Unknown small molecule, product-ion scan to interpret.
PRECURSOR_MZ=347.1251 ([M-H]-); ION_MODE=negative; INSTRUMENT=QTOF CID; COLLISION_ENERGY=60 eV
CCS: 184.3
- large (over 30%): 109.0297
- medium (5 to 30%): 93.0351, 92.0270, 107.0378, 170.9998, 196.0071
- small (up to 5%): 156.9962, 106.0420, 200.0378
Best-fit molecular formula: C15H22F2N2O3S. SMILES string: CCOc1cccc(S(=O)(=O)NC2CCN(CC(F)F)CC2)c1.
